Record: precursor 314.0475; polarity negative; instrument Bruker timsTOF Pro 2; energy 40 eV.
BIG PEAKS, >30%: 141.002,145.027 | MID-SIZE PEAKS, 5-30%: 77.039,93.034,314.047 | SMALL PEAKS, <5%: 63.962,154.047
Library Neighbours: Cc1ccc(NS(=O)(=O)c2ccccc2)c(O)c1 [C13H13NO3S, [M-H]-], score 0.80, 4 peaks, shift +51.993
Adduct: [M-H]-
Neutral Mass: 315.0541
Candidate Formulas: C13H15Cl2N3O2 (+2.0 ppm), C14H12F3NO2S (+2.2 ppm), C9H8ClF2N9 (-3.6 ppm), C14H15F2NOS2 (-4.9 ppm), C7H13F4NO8 (-9.4 ppm); 68 CHNOPSFCl formulas within 10 ppm
Formula: C14H12F3NO2S
Precursor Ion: C14H11F3NO2S-
Smiles: c1ccccc1S(=O)(=O)NCc1ccc(C(F)(F)F)cc1
